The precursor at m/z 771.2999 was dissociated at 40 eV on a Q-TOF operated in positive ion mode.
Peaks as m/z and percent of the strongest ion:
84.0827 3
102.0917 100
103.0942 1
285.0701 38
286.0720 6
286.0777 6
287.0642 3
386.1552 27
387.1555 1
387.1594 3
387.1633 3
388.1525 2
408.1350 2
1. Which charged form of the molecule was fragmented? [2M+H]+
2. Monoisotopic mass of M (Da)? 385.1460
3. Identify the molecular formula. C20H23N3O3S
4. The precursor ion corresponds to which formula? C40H47N6O6S2+
5. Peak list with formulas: 102.0917 C5H12NO+
6. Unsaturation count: 11
7. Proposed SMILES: c1(C(=O)N2CCC(CO)C2)c(NC(=O)c2cccnc2)sc2c1CCCC2
